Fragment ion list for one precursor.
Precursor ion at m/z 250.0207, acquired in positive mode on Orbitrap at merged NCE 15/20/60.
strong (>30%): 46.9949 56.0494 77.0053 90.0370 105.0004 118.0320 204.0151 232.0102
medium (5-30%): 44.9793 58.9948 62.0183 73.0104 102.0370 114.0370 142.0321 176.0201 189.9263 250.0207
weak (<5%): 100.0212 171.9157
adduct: [M+H]+
formula: C8H11NO4S2
smiles: O=C(O)CSCC(=O)NC1CCSC1=O
name: Erdosteine
